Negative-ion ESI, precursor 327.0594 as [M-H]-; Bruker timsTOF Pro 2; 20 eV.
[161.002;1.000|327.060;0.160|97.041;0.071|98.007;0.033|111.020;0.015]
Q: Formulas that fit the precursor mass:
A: C12H16N4O3S2 (+0.9 ppm), C8H17Cl2F3N4O2 (-4.2 ppm), C23H8N2O (+9.2 ppm); 92 CHNOPSFCl formulas within 10 ppm
Q: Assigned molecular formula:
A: C12H16N4O3S2
Q: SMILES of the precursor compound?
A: s1c(C)cnc1C(NS(=O)(=O)c1c(N)noc1C)C1CC1
